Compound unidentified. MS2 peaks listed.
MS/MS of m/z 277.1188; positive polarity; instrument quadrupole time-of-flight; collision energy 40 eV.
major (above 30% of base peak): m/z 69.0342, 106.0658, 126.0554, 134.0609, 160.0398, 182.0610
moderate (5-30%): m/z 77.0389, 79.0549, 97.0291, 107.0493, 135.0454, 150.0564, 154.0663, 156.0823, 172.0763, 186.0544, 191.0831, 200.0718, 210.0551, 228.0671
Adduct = [M+H]+
Neutral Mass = 276.1110
Precursor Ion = C14H17N2O4+
Fragments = 134.0609 C8H8NO+; 126.0554 C6H8NO2+; 106.0658 C7H8N+
Formula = C14H16N2O4
Rdbe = 8
Groups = carboxylic acid; amide; benzene ring
Smiles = CNC(=O)C1(C(=O)Nc2cc(C(=O)O)ccc2C)CC1
